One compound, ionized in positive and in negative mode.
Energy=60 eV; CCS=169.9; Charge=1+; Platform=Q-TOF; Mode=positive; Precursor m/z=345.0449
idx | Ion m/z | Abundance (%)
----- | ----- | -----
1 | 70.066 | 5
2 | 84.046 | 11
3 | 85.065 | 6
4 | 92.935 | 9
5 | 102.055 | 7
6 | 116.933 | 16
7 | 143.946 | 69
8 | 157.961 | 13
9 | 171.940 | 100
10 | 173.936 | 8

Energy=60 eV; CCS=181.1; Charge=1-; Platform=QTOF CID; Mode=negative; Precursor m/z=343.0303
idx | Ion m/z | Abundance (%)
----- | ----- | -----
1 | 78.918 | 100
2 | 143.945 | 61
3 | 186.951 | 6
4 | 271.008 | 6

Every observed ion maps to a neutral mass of 344.0376 from 345.0449 as [M+H]+; 344.0376 from 343.0303 as [M-H]-.
Suggest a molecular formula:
C13H17BrN2O4
Assigned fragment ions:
from the [M+H]+ precursor, 171.940 C5H3BrNO+, 143.946 C4H3BrN+, 102.055 C4H8NO2+, 85.065 C5H9O+, 84.046 C4H6NO+
Putative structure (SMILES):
O=C(O)CCN(C(=O)c1cc(Br)c[nH]1)C1CCOCC1
